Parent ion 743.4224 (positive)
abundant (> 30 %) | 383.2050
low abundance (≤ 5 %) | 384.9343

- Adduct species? [2M+Na]+
- Neutral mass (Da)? 360.2161
- Predicted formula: C19H28N4O3
- Instrument: Bruker timsTOF Pro 2
- Which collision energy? 60 eV
- Collision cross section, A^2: 273.3
